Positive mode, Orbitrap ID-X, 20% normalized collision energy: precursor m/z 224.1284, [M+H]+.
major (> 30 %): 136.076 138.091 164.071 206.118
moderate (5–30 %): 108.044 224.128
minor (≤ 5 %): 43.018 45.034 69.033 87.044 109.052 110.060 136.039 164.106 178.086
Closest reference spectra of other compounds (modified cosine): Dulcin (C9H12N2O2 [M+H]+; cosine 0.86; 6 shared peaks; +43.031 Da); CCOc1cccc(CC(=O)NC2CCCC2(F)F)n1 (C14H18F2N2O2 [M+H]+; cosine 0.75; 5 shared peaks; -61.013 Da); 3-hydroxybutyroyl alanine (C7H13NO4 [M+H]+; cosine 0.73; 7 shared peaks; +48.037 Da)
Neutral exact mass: 223.1208
Possible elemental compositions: C12H17NO3 (+1.3 ppm), C10H19F2NS (+2.2 ppm), C9H18FNO4 (-3.9 ppm)
What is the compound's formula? C12H17NO3
Which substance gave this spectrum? Bucetin
Tentative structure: CCOc1ccc(NC(=O)CC(C)O)cc1
